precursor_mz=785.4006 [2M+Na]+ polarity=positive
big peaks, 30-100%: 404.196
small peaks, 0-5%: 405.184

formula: C22H27N3O3
instrument: Bruker timsTOF Pro 2
collision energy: 60 eV
ccs: 280.1
